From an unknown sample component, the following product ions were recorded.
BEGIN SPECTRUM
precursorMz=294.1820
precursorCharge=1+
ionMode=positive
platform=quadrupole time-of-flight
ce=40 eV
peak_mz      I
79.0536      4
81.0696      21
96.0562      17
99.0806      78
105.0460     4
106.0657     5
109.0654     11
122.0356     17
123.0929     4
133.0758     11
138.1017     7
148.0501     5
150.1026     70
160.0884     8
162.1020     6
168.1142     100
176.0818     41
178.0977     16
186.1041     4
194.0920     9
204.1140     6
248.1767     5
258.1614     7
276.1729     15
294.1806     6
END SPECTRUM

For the [M+H]+ case the neutral comes to 294.1820 - 1.0073 = 293.1747 Da.
Elemental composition C15H23N3O3 (+2.7 ppm, RDBE 6), picked from 14 formulas within 10 ppm.
Key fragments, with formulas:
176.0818 C9H10N3O+, loss of C6H14O2
168.1142 C8H14N3O+, loss of C7H10O2
150.1026 C8H12N3+, loss of C7H12O3
122.0356 C5H4N3O+, loss of C10H20O2
99.0806 C6H11O+, loss of C9H13N3O2
96.0562 C4H6N3+, loss of C11H18O3
81.0696 C6H9+, loss of C9H15N3O3
Assign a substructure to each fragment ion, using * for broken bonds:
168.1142 *Nc1cc(C2CCCOC2)[nH]n1
99.0806 *C1OC(C)CC1C
This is 3,5-dimethyl-N-[5-(oxan-3-yl)-1H-pyrazol-3-yl]oxolane-2-carboxamide (C15H23N3O3): CC1CC(C)C(C(=O)Nc2cc(C3CCCOC3)[nH]n2)O1
